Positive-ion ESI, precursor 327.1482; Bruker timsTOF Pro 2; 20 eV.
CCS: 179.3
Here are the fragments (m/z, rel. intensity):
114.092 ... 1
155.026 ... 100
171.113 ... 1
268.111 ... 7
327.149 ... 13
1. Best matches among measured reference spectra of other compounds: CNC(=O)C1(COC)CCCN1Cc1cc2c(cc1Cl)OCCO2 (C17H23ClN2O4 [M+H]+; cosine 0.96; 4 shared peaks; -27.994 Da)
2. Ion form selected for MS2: [M+H]+
3. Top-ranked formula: C16H23ClN2O3
4. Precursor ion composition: C16H24ClN2O3+
5. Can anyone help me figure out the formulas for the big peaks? 268.111 C14H19ClNO2+; 155.026 C8H8ClO+
6. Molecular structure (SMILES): CNC(=O)C1(COC)CCCN1Cc1ccc(OC)c(Cl)c1
